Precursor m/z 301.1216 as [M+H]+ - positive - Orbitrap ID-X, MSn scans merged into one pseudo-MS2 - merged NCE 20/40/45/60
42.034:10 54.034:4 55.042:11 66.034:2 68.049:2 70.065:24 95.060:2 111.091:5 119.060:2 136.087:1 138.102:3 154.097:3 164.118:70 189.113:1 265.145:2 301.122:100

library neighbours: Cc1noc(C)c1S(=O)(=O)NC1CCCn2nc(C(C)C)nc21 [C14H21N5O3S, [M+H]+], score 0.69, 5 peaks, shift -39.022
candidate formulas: C16H17ClN4 (+0.5 ppm), C21H16O2 (-2.4 ppm), C10H21FN2O5S (-4.0 ppm); 20 CHNOPSFCl formulas within 5 ppm
formula: C16H17ClN4
fragments: 42.034 C2H4N+
groups: benzene ring, pyrazole, pyrimidine, aryl chloride
smiles: Cc1cc(N(C)C)n2nc(-c3ccc(Cl)cc3)c(C)c2n1
